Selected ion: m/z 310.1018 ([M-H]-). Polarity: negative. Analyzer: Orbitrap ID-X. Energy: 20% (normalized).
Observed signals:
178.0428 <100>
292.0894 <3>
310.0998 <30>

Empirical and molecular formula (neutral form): C17H17N3OS. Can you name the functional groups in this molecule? amide, benzene ring, thiophene, pyrazole. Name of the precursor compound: N-[2-METHYL-5-(1H-PYRAZOL-5-YL)THIOPHEN-3-YL]-3-PHENYLPROPANAMIDE. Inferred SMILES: Cc1sc(-c2ccn[nH]2)cc1NC(=O)CCc1ccccc1.
